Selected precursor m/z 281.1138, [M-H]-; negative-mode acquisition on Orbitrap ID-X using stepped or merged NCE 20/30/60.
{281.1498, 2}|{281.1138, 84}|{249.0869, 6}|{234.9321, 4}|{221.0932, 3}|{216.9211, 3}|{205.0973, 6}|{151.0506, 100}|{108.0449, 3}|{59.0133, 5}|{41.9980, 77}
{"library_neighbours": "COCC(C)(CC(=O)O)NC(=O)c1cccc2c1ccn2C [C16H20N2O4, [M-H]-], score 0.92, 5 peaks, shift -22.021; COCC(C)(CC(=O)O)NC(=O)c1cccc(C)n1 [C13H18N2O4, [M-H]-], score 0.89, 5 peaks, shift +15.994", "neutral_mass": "282.1216", "candidate_formulas": "C16H23ClS (+0.6 ppm), C11H20F2N2O2S (-1.0 ppm), C13H18N2O5 (-1.8 ppm), C13H21ClF2O2 (+4.5 ppm); 11 CHNOPSFCl formulas within 5 ppm", "formula": "C13H18N2O5", "precursor_ion": "C13H17N2O5-", "smiles": "COCC(C)(CC(=O)O)NC(=O)c1ccc(=O)n(C)c1"}
